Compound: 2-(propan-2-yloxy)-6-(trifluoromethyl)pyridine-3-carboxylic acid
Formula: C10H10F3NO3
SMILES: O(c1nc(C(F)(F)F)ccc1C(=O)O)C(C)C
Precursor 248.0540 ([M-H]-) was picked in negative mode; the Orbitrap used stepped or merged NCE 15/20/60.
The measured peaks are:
162.0170: 100 = C6H3F3NO-
146.0222: 27 = C6H3F3N-
68.9954: 19 = CF3-
57.0343: 12 = C3H5O-
106.0096: 7
92.0139: 7 = C5H2NO-
126.0159: 7 = C6H2F2N-
76.0189: 4 = C5H2N-
248.0540: 4 = C10H9F3NO3-
204.0640: 2 = C9H9F3NO-
